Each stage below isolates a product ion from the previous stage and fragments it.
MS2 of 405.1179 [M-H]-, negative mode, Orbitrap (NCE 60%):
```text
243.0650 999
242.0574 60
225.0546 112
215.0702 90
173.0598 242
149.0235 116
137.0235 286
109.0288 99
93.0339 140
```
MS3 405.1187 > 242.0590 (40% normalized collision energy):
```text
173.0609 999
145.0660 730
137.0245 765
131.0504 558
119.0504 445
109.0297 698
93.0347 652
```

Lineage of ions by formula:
C20H21O9- -(C6H11O5)-> C14H10O4-
Question: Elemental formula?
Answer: C20H22O9
Question: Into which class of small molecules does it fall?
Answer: Stilbene glycosides
Question: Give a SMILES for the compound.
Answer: OCC1OC(Oc2c(O)cc(O)cc2C=Cc2ccc(O)cc2)C(O)C(O)C1O
